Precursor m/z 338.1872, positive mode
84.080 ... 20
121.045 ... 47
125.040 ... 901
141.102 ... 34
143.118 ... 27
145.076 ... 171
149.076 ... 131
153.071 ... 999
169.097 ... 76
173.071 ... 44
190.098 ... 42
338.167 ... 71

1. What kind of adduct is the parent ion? [M+H]+
2. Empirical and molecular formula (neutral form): C17H24FN3O3
3. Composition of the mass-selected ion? C17H25FN3O3+
4. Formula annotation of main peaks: 173.071 C10H9N2O+; 169.097 C8H13N2O2+; 153.071 C9H10FO+; 145.076 C9H9N2+; 141.102 C7H13N2O+; 125.040 C7H6FO+; 121.045 C8H6F+
5. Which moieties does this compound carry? amide; urea; benzene ring; piperidine; aryl fluoride
6. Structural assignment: c1c(CNC(=O)N2CCCC(C(=O)NC)C2)ccc(OCC)c1F
7. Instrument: Orbitrap ID-X
8. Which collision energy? NCE 30
